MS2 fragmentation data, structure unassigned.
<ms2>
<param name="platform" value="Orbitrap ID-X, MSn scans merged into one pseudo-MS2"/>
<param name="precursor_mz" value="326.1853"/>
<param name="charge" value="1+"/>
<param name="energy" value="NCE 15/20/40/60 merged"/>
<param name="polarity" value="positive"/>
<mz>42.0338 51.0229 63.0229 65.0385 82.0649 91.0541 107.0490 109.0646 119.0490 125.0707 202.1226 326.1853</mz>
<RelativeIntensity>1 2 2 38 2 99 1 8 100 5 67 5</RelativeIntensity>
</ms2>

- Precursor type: [M+H]+
- MONOISOTOPIC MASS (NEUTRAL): 325.1790
- Which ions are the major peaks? 202.1226 C13H16NO+, 119.0490 C8H7O+, 91.0541 C7H7+
- The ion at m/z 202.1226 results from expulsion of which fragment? C6H8N2O
- Elemental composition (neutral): C19H23N3O2
- What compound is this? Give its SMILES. Cc1cc(C)nc(OC2CCCN(C(=O)c3ccccc3C)C2)n1
